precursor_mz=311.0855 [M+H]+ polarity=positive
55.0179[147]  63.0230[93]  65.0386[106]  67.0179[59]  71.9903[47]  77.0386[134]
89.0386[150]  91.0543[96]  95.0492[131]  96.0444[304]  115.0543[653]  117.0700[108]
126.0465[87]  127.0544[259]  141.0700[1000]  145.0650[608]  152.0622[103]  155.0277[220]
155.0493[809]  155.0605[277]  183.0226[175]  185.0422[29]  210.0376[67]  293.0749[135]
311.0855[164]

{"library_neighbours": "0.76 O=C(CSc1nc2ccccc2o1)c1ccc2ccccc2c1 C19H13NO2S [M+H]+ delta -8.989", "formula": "C17H14N2O2S", "precursor_ion": "C17H15N2O2S+", "smiles": "Cc1cc(=O)nc(SCC(=O)c2cccc3ccccc23)[nH]1", "instrument": "Orbitrap ID-X, MSn scans merged into one pseudo-MS2", "collision_energy": "merged NCE 20/30/40/60"}
